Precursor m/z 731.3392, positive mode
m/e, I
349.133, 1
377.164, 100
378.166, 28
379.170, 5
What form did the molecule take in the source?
[2M+Na]+
Q: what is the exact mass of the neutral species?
354.1744
Composition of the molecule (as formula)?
C21H23FN2O2
Main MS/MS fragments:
377.164 C21H23FN2NaO2+
Which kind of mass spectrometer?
Bruker timsTOF Pro 2
Collision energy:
20/40/60 eV combined
Collision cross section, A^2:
264.9
